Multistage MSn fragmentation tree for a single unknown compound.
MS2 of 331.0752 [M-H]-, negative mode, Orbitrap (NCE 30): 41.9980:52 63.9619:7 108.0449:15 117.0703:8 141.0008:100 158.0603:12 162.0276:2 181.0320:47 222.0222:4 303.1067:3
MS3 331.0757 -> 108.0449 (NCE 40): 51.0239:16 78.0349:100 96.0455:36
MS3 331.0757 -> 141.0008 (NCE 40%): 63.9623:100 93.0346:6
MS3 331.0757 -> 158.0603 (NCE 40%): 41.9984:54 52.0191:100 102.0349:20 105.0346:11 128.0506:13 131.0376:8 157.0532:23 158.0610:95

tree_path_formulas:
C16H15N2O4S- -(C10H9NO3S)-> C6H6NO-
C16H15N2O4S- -(C10H10N2O2)-> C6H5O2S-
C16H15N2O4S- -(C6H7NO3S)-> C10H8NO-
Molecular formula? C16H16N2O4S. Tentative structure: O=C(NOCc1cccnc1)C1CCS(=O)(=O)c2ccccc21.
